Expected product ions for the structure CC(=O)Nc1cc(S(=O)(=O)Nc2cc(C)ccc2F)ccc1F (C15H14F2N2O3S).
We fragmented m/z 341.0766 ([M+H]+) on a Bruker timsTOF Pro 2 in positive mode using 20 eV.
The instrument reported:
+ below 5%: 124.056, 152.051
++ 5-30%: 140.051, 141.059, 216.013
+++ above 30% of base peak: 125.064
CCS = 164.0
